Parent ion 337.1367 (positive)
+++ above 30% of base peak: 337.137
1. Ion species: [M+H]+
2. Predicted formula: C20H20N2OS
3. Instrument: Orbitrap ID-X
4. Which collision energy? NCE 20%
